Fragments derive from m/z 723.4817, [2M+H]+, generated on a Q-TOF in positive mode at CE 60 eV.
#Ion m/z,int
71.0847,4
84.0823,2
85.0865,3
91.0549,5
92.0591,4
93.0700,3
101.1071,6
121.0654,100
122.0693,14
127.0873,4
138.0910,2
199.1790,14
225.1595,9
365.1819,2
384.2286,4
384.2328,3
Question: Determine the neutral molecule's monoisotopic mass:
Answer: 361.2365
Question: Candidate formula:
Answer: C20H31N3O3
Question: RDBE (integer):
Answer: 7
Question: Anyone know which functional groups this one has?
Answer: amide, methoxy, urea, benzene ring, piperidine
Question: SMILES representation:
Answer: CCC(CC)C(=O)N1CCC(NC(=O)NCc2ccccc2OC)CC1
